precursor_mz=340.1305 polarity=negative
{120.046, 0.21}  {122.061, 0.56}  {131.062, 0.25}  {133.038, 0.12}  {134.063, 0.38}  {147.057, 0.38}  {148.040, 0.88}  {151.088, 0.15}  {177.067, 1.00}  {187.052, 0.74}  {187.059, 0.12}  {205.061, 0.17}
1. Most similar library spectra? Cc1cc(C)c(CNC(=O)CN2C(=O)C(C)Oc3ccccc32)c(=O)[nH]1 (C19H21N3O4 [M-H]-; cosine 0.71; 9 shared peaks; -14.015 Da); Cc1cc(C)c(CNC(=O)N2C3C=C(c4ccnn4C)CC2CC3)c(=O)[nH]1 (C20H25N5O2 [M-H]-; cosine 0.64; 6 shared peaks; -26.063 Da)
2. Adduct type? [M-H]-
3. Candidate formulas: C18H19N3O4 (+0.6 ppm), C12H25Cl2N5O2 (-2.2 ppm), C11H21F6N3S (+5.1 ppm), C18H19F4NO (-7.3 ppm), C13H22ClF6N (+9.6 ppm); 58 CHNOPSFCl formulas within 10 ppm
4. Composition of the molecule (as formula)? C18H19N3O4
5. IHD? 11
6. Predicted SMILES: C(C(=O)NCc1c(C)cc(C)[nH]c1=O)N1C(=O)COc2ccccc21
7. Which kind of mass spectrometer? Bruker timsTOF Pro 2
8. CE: 40 eV
9. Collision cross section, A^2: 173.3
